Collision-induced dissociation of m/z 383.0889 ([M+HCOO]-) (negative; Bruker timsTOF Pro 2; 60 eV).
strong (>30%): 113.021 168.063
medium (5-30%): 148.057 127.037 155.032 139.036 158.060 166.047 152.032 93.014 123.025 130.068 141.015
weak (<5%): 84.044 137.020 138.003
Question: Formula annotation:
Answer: C16H16F2N2O2S
Question: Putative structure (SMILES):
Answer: O=C(NCc1ccsc1)N1CCOC(c2ccc(F)c(F)c2)C1
